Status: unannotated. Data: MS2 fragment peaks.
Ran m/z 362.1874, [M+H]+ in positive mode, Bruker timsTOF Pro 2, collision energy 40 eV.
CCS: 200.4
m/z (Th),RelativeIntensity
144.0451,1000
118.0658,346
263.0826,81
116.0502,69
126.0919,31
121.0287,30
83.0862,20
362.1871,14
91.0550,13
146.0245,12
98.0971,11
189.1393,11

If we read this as [M+H]+, the neutral should be 362.1874 - 1.0073 = 361.1801 Da.
Formula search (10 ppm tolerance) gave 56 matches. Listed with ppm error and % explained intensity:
C19H24FN3O3 -0.1 ppm, 95%
C20H28NO3P -1.5 ppm, 94%
C22H23N3O2 +3.0 ppm, 100%
C19H27N3O2S -6.3 ppm, 95%
Top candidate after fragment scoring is C22H23N3O2 at +3.0 ppm with RDBE 13.
Can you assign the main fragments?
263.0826 C16H11N2O2+, loss of C6H13N
144.0451 C9H6NO+, loss of C13H18N2O
126.0919 C7H12NO+, loss of C15H12N2O
118.0658 C8H8N+, loss of C14H16N2O2
116.0502 C8H6N+, loss of C14H18N2O2
Proposed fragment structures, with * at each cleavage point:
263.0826 *C(=O)c1ccc(NC(=O)c2cc3ccccn3c2)cc1
144.0451 *C(=O)c1cc2ccccn2c1
126.0919 *C(=O)N1CCC(C)CC1
118.0658 *c1cc2ccccn2c1
Record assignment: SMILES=CC1CCN(C(=O)c2ccc(NC(=O)c3cc4ccccn4c3)cc2)CC1; formula=C22H23N3O2
